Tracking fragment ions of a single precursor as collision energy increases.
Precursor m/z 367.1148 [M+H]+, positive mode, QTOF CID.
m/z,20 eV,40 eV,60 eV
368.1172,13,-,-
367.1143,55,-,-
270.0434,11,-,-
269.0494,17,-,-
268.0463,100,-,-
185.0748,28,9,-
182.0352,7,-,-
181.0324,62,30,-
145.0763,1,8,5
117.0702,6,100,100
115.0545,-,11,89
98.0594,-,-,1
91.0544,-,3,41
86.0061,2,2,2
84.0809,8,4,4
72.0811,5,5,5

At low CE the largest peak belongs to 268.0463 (C12H14NO2S2+); by high CE, 117.0702 (C9H9+) is largest.
- Assigned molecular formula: C17H22N2O3S2
- Structural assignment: CN(C(=O)C1CSCN1S(=O)(=O)c1ccc2c(c1)CCC2)C1CC1
